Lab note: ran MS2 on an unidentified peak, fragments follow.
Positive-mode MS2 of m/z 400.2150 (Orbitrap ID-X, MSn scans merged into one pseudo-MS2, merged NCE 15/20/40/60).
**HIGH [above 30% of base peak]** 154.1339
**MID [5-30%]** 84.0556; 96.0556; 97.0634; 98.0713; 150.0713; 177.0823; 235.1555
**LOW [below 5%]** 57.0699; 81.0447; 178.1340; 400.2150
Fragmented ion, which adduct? [M+H]+
Which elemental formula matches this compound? C21H26FN5O2
In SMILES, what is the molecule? CC(=O)NC(Cc1c[nH]c2cc(F)ccc12)C(=O)Nc1cc(CC(C)(C)C)[nH]n1
